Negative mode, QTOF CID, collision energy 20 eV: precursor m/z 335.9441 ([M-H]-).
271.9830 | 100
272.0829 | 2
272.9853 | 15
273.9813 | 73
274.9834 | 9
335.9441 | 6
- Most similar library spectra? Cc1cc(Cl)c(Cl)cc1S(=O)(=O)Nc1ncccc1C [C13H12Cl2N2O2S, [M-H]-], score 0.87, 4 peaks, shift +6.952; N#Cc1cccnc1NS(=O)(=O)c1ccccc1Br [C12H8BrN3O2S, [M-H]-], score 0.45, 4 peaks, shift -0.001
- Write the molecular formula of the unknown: C12H8BrN3O2S
- What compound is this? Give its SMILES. N#Cc1ccc(S(=O)(=O)Nc2ccccn2)cc1Br
